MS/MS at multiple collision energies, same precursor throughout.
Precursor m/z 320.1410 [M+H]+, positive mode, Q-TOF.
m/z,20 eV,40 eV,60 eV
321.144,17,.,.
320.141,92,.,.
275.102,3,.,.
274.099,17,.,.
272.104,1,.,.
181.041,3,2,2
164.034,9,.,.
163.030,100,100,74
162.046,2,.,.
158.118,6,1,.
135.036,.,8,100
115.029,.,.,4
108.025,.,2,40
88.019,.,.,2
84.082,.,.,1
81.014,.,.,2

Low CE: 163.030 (C8H4FN2O+) most intense. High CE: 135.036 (C7H4FN2+) most intense.
Annotate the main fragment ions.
274.099 C14H13FN3O2+, 163.030 C8H4FN2O+, 135.036 C7H4FN2+
Q: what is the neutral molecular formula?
C16H18FN3O3
Proposed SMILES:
CCOC(=O)C1CCCN(C(=O)c2c(F)ccc3[nH]cnc23)C1
Structure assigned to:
ethyl (3R)-1-(5-fluoro-1H-1,3-benzodiazole-4-carbonyl)piperidine-3-carboxylate
